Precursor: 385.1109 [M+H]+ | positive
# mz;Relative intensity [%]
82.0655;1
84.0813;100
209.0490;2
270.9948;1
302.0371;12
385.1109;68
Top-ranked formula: C16H21ClN4O3S
Major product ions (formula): 302.0371 C11H13ClN3O3S+; 84.0813 C5H10N+
Loss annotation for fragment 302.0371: C5H9N
Substructure-indicative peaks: 84.0813 = tetrahydropyridinium (piperidine type)
Elucidated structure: COc1ccc(Cl)cc1-n1cc(S(=O)(=O)N(C)C2CCNCC2)cn1
Instrument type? Bruker timsTOF Pro 2
CE: stepped 20/40/60 eV
